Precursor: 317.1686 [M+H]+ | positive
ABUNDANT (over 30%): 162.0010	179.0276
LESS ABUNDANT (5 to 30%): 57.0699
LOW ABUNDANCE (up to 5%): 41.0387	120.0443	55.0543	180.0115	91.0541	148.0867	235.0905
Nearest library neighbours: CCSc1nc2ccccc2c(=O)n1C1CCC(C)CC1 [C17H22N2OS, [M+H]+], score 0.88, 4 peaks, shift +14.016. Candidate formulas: C10H26ClFN6S (+0.3 ppm), C18H24N2OS (+1.2 ppm), C23H21F (-4.4 ppm); 18 CHNOPSFCl formulas within 5 ppm. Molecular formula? C18H24N2OS. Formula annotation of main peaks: 179.0276 C8H7N2OS+, 162.0010 C8H4NOS+, 57.0699 C4H9+, 41.0387 C3H5+. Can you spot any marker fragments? 57.0699 = butyl cation. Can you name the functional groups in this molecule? thioether; benzene ring; pyrimidine. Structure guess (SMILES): CCCCSc1nc2ccccc2c(=O)n1C1CCCCC1. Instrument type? Orbitrap ID-X. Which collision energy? 60% (normalized).
